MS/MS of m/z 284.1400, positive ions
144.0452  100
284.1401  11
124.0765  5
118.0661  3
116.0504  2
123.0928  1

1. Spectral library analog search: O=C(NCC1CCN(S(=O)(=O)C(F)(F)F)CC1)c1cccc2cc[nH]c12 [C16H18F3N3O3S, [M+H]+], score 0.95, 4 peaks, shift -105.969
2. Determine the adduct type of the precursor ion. [M+H]+
3. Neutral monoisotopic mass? 283.1321
4. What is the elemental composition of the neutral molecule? C16H17N3O2
5. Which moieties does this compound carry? amide; benzene ring; indole
6. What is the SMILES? Cc1noc(C)c1CCNC(=O)c1cccc2[nH]ccc12
7. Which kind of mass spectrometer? Bruker timsTOF Pro 2
8. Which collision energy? 20 eV
9. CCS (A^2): 165.5
